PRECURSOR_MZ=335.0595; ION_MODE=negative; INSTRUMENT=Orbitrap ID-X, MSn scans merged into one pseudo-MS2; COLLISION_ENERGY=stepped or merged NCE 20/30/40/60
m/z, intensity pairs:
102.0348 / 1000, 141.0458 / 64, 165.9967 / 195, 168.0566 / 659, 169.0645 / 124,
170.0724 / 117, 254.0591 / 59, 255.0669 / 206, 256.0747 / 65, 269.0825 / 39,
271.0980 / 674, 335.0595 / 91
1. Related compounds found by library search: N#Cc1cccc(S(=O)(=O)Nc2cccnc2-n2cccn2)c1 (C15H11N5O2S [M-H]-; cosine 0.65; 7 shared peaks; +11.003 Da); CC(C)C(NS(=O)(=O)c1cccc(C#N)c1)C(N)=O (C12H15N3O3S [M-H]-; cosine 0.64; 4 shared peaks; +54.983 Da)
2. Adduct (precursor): [M-H]-
3. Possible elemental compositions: C9H10F6N4O3 (+3.2 ppm), C14H14Cl2N6 (+3.2 ppm), C13H17FO7S (-3.3 ppm), C17H12N4O2S (-3.9 ppm); 54 CHNOPSFCl formulas within 5 ppm
4. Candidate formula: C17H12N4O2S
5. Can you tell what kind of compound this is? Benzene and substituted derivatives / Sulfanilides
6. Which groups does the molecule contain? aniline nitrogen, nitrile, sulfonamide, benzene ring, indole
7. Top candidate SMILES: c1cc(C)c2c(C#N)c[nH]c2c1NS(=O)(=O)c1cccc(C#N)c1
